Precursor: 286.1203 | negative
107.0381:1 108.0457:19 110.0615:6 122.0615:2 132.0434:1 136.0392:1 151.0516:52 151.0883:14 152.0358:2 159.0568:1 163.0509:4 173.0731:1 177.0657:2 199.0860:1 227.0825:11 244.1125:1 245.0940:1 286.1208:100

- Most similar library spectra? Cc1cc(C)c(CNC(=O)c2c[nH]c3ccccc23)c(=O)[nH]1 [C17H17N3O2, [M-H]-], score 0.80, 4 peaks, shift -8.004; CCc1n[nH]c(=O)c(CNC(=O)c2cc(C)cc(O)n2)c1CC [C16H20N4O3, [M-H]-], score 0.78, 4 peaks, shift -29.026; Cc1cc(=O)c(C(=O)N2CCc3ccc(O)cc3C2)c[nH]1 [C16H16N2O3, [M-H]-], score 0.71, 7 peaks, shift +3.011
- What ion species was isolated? [M-H]-
- Write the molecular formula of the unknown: C15H17N3O3
- Structure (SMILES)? n1cc(C)c(O)c(C(=O)N2CCCC2c2cc(C)no2)c1
- Which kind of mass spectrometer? Bruker timsTOF Pro 2
- Collision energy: 20 eV
- CCS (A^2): 168.9
